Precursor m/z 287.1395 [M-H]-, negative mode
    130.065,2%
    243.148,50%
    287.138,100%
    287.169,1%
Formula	C16H20N2O3
Fragments	243.148 C15H19N2O-
Class	Organic acids and derivatives / Carboxylic acids and derivatives
Groups	carboxylic acid; amide; benzene ring; indole
Smiles	CCC(C)C(NC(=O)c1ccc2c(ccn2C)c1)C(=O)O
Instrument	Orbitrap ID-X
Collision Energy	NCE 20%
